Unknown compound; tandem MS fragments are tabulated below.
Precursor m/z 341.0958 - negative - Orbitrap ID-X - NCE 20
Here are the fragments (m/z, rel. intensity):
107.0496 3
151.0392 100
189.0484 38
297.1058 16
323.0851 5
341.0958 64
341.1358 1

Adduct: [M-H]-
Neutral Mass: 342.1038
Precursor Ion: C18H17N2O3S-
Fragments: 323.0851 C18H15N2O2S-, 297.1058 C17H17N2OS-, 189.0484 C10H9N2S-, 151.0392 C8H7O3-
Neutral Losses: H2O (water) to 323.0851, CO2 (carbon dioxide) to 297.1058
Formula: C18H18N2O3S
Rdbe: 11
Groups: carboxylic acid; amide; benzene ring; thiazole
Smiles: Cc1nc(-c2ccc(NC(=O)C3CC=CCC3C(=O)O)cc2)cs1
